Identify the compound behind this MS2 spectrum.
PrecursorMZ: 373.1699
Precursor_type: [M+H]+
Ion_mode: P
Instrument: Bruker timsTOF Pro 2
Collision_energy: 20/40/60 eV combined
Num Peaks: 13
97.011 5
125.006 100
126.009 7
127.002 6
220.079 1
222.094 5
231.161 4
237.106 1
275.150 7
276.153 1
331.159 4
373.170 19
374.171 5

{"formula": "C19H24N4O2S", "smiles": "CC(=O)N(Cc1cncnc1)C1CCCN(C(=O)c2sccc2C)CC1", "name": "N-[1-(3-methylthiophene-2-carbonyl)azepan-4-yl]-N-[(pyrimidin-5-yl)methyl]acetamide"}
